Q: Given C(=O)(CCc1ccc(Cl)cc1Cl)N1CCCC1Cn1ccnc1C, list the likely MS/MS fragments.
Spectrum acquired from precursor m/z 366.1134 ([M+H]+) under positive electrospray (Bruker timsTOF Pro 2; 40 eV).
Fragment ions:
m/z	Intensity
84.0814	0.19
125.0842	0.02
158.9770	0.13
172.9926	0.07
284.0608	1.00
